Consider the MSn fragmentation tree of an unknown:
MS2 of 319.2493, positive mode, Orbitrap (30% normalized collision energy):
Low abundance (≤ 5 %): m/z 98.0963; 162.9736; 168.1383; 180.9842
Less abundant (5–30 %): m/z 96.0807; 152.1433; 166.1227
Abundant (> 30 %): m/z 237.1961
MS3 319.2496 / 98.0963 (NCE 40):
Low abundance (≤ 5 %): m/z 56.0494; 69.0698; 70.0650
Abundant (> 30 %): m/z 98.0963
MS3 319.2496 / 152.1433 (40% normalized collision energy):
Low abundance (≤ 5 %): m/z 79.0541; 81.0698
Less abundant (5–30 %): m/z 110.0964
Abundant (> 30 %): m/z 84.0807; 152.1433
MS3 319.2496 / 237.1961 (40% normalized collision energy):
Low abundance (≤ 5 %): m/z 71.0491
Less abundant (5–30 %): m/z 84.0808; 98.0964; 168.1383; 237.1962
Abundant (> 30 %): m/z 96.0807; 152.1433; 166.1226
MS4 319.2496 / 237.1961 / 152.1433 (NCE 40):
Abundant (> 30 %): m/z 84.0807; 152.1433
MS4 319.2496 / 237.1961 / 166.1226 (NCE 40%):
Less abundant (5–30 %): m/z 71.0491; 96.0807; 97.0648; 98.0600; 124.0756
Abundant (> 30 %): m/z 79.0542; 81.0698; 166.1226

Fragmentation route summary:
C18H31N4O+, minus C12H19N3O gives C6H12N+
C18H31N4O+, minus C8H13N3O gives C10H18N+
C18H31N4O+, minus C4H6N2 gives C14H25N2O+, minus C4H7NO gives C10H18N+
C18H31N4O+, minus C4H6N2 gives C14H25N2O+, minus C4H9N gives C10H16NO+
Adduct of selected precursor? [M+H]+. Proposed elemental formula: C18H30N4O. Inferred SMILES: Cc1nccn1CCCC(=O)N1CCC(CN2CCCC2)CC1.
